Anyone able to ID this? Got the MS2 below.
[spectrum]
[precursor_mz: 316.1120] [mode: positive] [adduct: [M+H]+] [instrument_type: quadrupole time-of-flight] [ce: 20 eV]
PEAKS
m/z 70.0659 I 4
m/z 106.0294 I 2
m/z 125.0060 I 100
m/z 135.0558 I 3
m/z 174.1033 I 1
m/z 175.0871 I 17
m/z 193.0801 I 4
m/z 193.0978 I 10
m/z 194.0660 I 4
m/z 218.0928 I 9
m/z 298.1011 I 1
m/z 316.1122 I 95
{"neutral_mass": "315.1041", "fragments": "218.0928 C11H12N3O2+; 194.0660 C10H12NOS+; 193.0801 C10H13N2S+; 175.0871 C10H11N2O+; 125.0060 C6H5OS+", "diagnostic_ions": "70.0659 = pyrrolinium (proline/pyrrolidine immonium)", "formula": "C16H17N3O2S", "rdbe": "10", "groups": "amide, pyridine, pyrrolidine, thiophene", "smiles": "Cc1ccsc1C(=O)NC1CCN(C(=O)c2ccccn2)C1"}
